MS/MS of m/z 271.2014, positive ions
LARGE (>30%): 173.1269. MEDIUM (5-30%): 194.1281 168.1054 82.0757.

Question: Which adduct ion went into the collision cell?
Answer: [M+H]+
Question: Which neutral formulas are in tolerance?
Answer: C14H26N2O3 (-0.8 ppm), C12H25F3N2O (+8.2 ppm), C10H22N8O (+9.1 ppm), C12H23FN6 (-10.0 ppm); 5 CHNOPSFCl formulas within 10 ppm
Question: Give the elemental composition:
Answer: C14H26N2O3
Question: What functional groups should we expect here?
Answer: amide; methoxy; piperazine
Question: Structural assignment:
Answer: COCCC(=O)N1CCN(C(=O)C(C)C(C)C)CC1
Question: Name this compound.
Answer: 1-[4-(3-methoxypropanoyl)piperazin-1-yl]-2,3-dimethylbutan-1-one
Question: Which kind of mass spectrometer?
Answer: Bruker timsTOF Pro 2
Question: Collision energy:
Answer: 20 eV
Question: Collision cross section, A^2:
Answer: 163.0
